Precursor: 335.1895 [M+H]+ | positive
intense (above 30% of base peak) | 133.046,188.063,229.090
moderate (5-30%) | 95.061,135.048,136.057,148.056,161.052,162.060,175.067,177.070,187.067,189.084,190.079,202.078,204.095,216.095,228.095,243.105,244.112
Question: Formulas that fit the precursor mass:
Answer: C17H23FN4O2 (+5.1 ppm), C17H31FOS2 (+6.5 ppm), C12H23F5N4O (+9.0 ppm); 31 CHNOPSFCl formulas within 10 ppm
Question: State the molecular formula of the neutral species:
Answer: C17H23FN4O2
Question: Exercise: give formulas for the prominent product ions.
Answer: 243.105 C13H12FN4+, 229.090 C12H10FN4+, 216.095 C12H11FN3+, 204.095 C11H11FN3+, 190.079 C10H9FN3+, 188.063 C10H7FN3+, 175.067 C10H8FN2+, 162.060 C9H7FN2+
Question: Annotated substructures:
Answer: methoxy; tertiary amine; benzene ring; piperazine; pyrazole; aryl fluoride
Question: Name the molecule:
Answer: 1-(2,2-dimethoxyethyl)-4-[3-(2-fluorophenyl)-1H-pyrazol-5-yl]piperazine
Question: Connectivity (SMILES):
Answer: COC(CN1CCN(c2cc(-c3ccccc3F)n[nH]2)CC1)OC
Question: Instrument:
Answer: Bruker timsTOF Pro 2
Question: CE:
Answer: 60 eV
Question: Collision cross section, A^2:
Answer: 182.6
